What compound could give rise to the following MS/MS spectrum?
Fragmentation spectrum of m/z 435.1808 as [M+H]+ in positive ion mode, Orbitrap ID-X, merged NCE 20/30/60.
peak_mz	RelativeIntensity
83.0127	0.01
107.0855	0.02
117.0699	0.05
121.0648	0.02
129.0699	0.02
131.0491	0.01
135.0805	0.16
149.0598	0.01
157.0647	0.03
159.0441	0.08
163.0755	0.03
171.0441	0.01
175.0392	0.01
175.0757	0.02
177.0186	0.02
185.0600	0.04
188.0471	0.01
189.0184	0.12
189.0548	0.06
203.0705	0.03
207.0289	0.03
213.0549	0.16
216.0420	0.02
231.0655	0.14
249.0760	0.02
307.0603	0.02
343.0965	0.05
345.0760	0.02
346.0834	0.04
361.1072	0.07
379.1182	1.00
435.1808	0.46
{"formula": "C26H26O6", "groups": "phenol, methoxy, benzene ring, prenyl", "smiles": "COc1cc(O)ccc1-c1coc2c(CC=C(C)C)c3c(c(O)c2c1=O)C=CC(C)(C)O3"}
